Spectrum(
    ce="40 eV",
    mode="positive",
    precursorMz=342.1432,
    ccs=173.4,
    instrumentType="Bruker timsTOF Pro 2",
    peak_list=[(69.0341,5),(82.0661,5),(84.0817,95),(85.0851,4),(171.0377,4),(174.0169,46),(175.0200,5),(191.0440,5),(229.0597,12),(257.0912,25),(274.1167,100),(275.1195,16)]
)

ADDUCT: [M+H]+
FORMULA: C16H18F3N3O2
SMILES: C1CN(C(=O)C2CC2)CCC1NC(=O)c1cccnc1C(F)(F)F
